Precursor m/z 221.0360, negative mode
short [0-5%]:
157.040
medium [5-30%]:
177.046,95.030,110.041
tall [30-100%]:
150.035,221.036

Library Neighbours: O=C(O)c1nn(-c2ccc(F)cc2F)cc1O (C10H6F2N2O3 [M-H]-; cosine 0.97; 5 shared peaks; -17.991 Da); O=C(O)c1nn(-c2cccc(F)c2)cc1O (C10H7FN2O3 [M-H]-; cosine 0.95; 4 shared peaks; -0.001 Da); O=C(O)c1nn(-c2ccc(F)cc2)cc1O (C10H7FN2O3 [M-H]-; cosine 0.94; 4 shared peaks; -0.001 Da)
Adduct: [M-H]-
Neutral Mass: 222.0441
Formula: C10H7FN2O3
Neutral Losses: CO2 (carbon dioxide) to 177.046
Groups: carboxylic acid, benzene ring, pyrazole, aryl fluoride
Smiles: O=C(O)c1nn(-c2ccccc2F)cc1O
Instrument: Orbitrap ID-X
Collision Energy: NCE 20%
